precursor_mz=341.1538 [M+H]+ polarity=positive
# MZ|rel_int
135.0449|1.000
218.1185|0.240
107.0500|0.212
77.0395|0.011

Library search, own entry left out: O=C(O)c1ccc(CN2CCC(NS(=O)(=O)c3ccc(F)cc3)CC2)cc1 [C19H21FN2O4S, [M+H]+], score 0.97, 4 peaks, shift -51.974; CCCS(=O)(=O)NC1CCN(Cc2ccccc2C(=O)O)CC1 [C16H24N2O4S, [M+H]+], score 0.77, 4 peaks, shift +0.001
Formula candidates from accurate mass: C16H30ClFS2 (+1.1 ppm), C13H22F6O3 (-2.3 ppm), C16H24N2O4S (+2.5 ppm), C18H22F2O4 (-6.2 ppm), C21H24O2S (-9.3 ppm); 59 CHNOPSFCl formulas within 10 ppm
Top-ranked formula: C16H24N2O4S
Formula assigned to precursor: C16H25N2O4S+
What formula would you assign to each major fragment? 218.1185 C13H16NO2+; 135.0449 C8H7O2+; 107.0500 C7H7O+
Q: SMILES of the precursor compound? CCCS(=O)(=O)NC1CCN(Cc2ccc(C(=O)O)cc2)CC1
Proper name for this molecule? 4-{[4-(propane-1-sulfonamido)piperidin-1-yl]methyl}benzoic acid
MS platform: Bruker timsTOF Pro 2
Energy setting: 40 eV
Collision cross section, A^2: 181.6
